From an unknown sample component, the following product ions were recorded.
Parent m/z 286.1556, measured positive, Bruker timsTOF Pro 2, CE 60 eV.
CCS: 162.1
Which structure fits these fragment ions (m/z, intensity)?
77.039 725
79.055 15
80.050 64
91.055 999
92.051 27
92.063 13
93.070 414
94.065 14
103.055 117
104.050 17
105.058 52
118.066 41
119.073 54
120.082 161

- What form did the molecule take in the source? [M+H]+
- Formula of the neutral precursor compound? C16H19N3O2
- SMILES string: c1cccc(=O)n1Cc1ccc(CNC(=O)NCC)cc1
